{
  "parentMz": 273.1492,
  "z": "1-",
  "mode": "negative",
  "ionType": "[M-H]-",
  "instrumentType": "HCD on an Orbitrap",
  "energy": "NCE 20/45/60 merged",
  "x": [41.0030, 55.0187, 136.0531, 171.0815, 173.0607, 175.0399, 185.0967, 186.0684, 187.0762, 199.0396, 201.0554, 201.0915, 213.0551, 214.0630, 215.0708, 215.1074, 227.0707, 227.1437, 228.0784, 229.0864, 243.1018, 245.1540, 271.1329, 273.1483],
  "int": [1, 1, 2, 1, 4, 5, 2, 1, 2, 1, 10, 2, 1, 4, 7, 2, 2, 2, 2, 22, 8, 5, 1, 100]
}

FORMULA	C17H22O3
SMILES	CCC(C)C=C(C)C=Cc1cc(O)c(C)c(O)c1C=O
